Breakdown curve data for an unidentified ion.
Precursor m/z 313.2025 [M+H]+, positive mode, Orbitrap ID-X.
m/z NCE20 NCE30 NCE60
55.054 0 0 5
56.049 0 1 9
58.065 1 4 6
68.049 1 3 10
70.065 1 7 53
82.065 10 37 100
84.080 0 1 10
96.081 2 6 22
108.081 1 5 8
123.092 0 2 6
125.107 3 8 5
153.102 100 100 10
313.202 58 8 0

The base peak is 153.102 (C8H13N2O+) when the collision energy is low and 82.065 (C5H8N+) when it is high.
Fragments	153.102 C8H13N2O+; 96.081 C6H10N+; 84.080 C5H10N+; 82.065 C5H8N+; 70.065 C4H8N+
Formula	C18H24N4O
Smiles	N1(C2CCCNC2=O)CC(n2c(C(C)C)nc3ccccc32)C1
